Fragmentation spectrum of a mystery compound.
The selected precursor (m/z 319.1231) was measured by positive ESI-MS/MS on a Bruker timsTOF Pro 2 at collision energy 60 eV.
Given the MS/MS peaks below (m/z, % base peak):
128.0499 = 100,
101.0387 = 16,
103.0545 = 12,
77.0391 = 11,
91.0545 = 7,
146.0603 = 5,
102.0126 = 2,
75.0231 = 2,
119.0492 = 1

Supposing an [M+H]+ ion, M works out to 319.1231 - 1.0073 = 318.1158 Da.
Mass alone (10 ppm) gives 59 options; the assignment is C15H18N4O2S, error +2.4 ppm, RDBE 9.
Fragment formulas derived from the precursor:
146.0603 C9H8NO+, loss of C6H11N3OS
128.0499 C9H6N+, loss of C6H13N3O2S
103.0545 C8H7+, loss of C7H12N4O2S
101.0387 C8H5+, loss of C7H14N4O2S
91.0545 C7H7+, loss of C8H12N4O2S; benzyl/tropylium
77.0391 C6H5+, loss of C9H14N4O2S; phenyl
Everything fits CC1(C)COC(c2ccccc2)CN1C(=O)Nc1nncs1, a C15H18N4O2S molecule.
